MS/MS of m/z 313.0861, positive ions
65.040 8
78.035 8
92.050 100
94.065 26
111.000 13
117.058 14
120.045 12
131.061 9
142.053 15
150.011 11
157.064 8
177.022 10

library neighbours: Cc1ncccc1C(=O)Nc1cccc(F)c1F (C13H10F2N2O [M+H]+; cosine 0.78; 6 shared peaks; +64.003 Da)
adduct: [M+H]+
formula: C16H13ClN4O
fragments: 142.053 C9H6N2+; 120.045 C7H6NO+; 111.000 C6H4Cl+; 94.065 C6H8N+; 92.050 C6H6N+
name: N-[1-(2-chlorophenyl)-1H-pyrazol-3-yl]-2-methylpyridine-3-carboxamide
smiles: Cc1ncccc1C(=O)Nc1ccn(-c2ccccc2Cl)n1
instrument: Bruker timsTOF Pro 2
collision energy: 60 eV
ccs: 166.3
